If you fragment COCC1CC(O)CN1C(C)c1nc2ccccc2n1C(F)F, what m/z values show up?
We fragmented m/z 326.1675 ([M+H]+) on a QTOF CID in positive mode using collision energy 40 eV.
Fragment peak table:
82.0657   2 C5H8N+; 98.0974   3 C6H12N+; 108.0820   6; 126.0924   7 C7H12NO+; 158.1184   100 C8H16NO2+
